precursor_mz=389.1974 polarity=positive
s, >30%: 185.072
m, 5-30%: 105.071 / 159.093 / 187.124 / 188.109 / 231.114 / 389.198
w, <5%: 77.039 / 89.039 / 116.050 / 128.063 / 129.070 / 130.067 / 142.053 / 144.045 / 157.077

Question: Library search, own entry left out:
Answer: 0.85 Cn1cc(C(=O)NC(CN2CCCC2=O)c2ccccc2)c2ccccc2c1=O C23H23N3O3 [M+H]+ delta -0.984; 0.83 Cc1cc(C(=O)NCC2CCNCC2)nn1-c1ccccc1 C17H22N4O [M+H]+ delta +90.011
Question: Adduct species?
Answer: [M+H]+
Question: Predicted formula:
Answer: C23H24N4O2
Question: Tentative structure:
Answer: c1ccc(CN2CCCC2=O)c(CNC(=O)c2cn(-c3ccccc3)nc2C)c1
Question: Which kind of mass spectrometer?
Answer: Bruker timsTOF Pro 2
Question: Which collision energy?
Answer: 20/40/60 eV combined
Question: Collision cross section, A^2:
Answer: 200.4
